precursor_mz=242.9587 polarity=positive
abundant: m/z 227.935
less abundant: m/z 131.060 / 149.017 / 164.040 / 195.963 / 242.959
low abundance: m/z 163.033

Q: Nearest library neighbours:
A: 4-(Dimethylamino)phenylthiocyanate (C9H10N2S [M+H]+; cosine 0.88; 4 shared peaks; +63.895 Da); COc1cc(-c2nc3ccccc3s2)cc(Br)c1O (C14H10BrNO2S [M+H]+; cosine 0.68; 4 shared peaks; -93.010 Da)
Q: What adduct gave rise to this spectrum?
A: [M+H]+
Q: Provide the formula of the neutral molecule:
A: C8H7BrN2S
Q: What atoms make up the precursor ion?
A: C8H8BrN2S+
Q: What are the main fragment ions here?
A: 227.935 C7H5BrN2S+; 195.963 C7H5BrN2+; 164.040 C8H8N2S+; 163.033 C8H7N2S+; 149.017 C7H5N2S+
Q: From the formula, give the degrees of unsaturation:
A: 6
Q: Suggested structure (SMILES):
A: CSc1nc2ccc(Br)cc2[nH]1
Q: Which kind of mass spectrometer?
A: Orbitrap ID-X
Q: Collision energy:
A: NCE 45%
